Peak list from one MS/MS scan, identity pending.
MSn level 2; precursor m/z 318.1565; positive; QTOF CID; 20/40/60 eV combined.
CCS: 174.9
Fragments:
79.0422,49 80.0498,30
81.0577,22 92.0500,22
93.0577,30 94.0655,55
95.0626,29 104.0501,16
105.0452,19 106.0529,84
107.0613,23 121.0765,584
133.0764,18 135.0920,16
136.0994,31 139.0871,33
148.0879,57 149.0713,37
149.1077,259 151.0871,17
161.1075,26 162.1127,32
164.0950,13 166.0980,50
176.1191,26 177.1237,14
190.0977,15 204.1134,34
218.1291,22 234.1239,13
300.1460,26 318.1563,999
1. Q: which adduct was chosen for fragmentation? [M+H]+
2. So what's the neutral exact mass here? 317.1488
3. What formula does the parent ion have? C15H20N5O3+
4. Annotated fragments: 166.0980 C8H12N3O+; 149.1077 C9H13N2+; 148.0879 C8H10N3+; 121.0765 C7H9N2+; 106.0529 C6H6N2+
5. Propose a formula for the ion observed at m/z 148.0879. C8H10N3+
6. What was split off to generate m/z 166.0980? C7H8N2O2
7. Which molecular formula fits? C15H19N5O3
8. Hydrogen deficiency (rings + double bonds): 9
9. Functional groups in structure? amide; aniline nitrogen; pyridine; pyrazole
10. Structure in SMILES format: CN(C)c1ccnc(C(=O)NC2COCC2Oc2cn[nH]c2)c1
